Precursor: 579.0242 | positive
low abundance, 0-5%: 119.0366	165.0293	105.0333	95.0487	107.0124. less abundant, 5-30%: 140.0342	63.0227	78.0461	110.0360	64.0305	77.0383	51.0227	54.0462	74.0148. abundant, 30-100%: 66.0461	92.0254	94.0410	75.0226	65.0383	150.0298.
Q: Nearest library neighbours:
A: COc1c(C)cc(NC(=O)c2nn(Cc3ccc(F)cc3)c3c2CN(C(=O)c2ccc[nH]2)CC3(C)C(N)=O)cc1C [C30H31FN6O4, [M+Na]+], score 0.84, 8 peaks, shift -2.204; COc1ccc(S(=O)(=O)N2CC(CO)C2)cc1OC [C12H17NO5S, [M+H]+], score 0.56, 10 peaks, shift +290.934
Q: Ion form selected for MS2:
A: [M]+
Q: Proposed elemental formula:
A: C20H15N6O11S2+
Q: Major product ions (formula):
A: 140.0342 C6H6NO3+; 78.0461 C6H6+; 75.0226 C6H3+
Q: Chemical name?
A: WST-8
Q: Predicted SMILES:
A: COc1cc([N+](=O)[O-])ccc1-[n+]1nc(-c2ccc(S(=O)(=O)O)cc2S(=O)(=O)O)nn1-c1ccc([N+](=O)[O-])cc1
Q: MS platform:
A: Orbitrap ID-X
Q: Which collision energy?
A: NCE 60
